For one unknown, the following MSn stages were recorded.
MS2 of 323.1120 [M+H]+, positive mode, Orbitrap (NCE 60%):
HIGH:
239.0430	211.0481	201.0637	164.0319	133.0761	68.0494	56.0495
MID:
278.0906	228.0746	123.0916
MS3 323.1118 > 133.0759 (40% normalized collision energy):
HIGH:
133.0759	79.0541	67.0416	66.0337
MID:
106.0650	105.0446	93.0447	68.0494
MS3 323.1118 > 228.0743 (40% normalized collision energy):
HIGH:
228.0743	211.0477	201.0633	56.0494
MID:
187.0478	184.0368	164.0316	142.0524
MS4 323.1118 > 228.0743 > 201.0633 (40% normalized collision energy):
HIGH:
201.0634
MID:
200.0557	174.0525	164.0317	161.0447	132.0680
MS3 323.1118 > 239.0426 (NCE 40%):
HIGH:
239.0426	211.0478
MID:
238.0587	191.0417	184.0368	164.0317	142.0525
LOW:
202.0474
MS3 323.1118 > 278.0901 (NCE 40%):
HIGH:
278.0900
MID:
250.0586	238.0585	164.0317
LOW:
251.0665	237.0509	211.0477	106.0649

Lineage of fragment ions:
C15H14F3N4O+ -(C7H5F3N2O)-> C8H9N2+
C15H14F3N4O+ -(CH3NO)-> C14H11F3N3+
Chemical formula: C15H13F3N4O
Resolved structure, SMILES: O=c1[nH]c(C2CC2)nc2c1CN(c1ccc(C(F)(F)F)cn1)C2
